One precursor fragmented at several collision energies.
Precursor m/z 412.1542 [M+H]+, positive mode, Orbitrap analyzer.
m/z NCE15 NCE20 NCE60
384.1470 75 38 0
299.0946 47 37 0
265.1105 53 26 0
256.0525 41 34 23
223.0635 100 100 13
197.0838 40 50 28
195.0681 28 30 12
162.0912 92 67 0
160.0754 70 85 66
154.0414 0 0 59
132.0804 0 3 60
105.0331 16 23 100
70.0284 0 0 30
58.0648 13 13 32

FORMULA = C21H22ClN5O2
SMILES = CCC(C(=O)N1CCN(c2cccc(Cl)c2)CC1)n1nnc2ccccc2c1=O
